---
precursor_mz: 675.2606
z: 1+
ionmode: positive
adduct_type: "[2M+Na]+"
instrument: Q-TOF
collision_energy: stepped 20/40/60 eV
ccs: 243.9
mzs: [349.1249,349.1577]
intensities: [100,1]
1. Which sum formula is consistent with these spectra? C15H17F3N4O
2. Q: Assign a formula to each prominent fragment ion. 349.1249 C15H17F3N4NaO+
